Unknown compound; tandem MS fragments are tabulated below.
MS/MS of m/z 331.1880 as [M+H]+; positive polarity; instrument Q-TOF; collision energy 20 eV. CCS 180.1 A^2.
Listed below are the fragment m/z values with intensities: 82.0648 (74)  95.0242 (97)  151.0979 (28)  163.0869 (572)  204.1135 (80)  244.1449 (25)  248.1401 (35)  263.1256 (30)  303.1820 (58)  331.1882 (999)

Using [M+H]+, the arithmetic 331.1880 - 1.0073 gives 330.1807 Da for M.
formula_candidates=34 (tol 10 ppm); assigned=C16H22N6O2; error=+0.9 ppm; rdbe=9
Subformula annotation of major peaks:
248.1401 C13H18N3O2+, loss of C3H5N3
204.1135 C11H14N3O+, loss of C5H9N3O
163.0869 C9H11N2O+, loss of C7H12N4O
95.0242 C4H3N2O+, loss of C12H20N4O
82.0648 C5H8N+, loss of C11H15N5O2
All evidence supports C16H22N6O2 with the connectivity O=C(c1ccn(C2CCCC2)n1)N1CCC(O)(Cn2ccnn2)C1.
